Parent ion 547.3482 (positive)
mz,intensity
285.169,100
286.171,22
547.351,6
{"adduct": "[2M+Na]+", "formula": "C14H22N4O", "fragments": "285.169 C14H22N4NaO+", "instrument": "Bruker timsTOF Pro 2", "collision_energy": "20 eV", "ccs": "251.3"}
